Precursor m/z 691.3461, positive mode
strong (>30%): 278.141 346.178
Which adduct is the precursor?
[2M+H]+
Formula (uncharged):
C19H19N7
Putative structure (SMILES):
c1ccc(Cn2ccnc2)c(CNc2ncnc3c2ncn3C2CC2)c1
What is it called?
9-cyclopropyl-N-({2-[(1H-imidazol-1-yl)methyl]phenyl}methyl)-9H-purin-6-amine
MS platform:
Bruker timsTOF Pro 2
Which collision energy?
20/40/60 eV combined
CCS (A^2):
250.7
